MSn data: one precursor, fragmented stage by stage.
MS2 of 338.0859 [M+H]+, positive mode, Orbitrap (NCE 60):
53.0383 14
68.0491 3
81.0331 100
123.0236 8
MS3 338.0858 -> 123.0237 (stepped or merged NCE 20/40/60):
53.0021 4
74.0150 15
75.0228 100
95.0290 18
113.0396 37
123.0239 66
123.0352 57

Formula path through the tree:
C16H17FNO4S+ -(C9H13NO3S)-> C7H4FO+
1. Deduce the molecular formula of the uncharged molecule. C16H16FNO4S
2. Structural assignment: O=C(c1cccc(F)c1)N1CCC(S(=O)(=O)Cc2ccco2)C1
